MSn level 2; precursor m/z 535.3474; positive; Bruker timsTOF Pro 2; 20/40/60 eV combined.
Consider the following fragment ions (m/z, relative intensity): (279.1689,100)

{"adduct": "[2M+Na]+", "formula": "C13H24N2O3"}
